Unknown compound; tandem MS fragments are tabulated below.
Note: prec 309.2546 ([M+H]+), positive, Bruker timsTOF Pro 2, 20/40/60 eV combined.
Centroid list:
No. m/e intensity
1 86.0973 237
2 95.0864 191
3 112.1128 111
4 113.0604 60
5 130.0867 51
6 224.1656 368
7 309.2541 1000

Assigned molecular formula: C18H32N2O2. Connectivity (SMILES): CC1OCCC1C(=O)NCC1(N2CCCCC2)CCCCC1.
